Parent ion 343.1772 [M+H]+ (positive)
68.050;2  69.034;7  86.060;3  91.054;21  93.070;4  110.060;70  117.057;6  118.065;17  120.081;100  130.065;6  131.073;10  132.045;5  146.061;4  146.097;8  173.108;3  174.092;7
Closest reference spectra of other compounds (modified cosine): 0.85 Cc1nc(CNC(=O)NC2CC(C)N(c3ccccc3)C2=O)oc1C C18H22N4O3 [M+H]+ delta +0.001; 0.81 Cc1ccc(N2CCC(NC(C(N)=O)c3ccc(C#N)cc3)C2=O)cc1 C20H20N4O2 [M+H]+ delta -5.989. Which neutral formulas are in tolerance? C9H24FN8O3P (+1.8 ppm), C18H22N4O3 (+2.1 ppm), C18H30O2S2 (+3.5 ppm), C13H23ClN8O (+4.6 ppm), C16H21F3N4O (+9.3 ppm); 47 CHNOPSFCl formulas within 10 ppm. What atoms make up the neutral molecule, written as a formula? C18H22N4O3. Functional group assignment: lactam, urea, benzene ring. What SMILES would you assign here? Cc1ccc(N2CCC(NC(=O)NCc3nc(C)c(C)o3)C2=O)cc1. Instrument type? Bruker timsTOF Pro 2. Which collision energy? 60 eV. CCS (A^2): 179.8.
